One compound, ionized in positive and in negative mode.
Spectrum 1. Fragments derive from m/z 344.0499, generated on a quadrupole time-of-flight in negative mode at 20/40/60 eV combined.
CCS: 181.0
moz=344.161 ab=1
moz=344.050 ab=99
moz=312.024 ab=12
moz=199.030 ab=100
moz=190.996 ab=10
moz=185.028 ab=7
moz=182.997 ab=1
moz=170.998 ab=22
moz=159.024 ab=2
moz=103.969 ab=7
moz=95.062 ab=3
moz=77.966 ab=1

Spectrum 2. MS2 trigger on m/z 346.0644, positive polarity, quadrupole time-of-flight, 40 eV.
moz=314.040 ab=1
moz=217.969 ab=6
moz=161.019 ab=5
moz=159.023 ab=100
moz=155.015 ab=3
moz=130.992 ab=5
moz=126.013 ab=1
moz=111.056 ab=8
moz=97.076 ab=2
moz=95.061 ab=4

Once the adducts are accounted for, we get 345.0572 from 344.0499 as [M-H]-, 345.0571 from 346.0644 as [M+H]+.
1. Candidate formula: C11H15N5O4S2
2. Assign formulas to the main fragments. from the [M-H]- precursor, 312.024 C10H10N5O3S2-
3. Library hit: methyl 3-[5-(1-ethyl-1H-pyrazole-4-sulfonamido)-1,3,4-thiadiazol-2-yl]propanoate
4. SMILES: CCn1cc(S(=O)(=O)Nc2nnc(CCC(=O)OC)s2)cn1
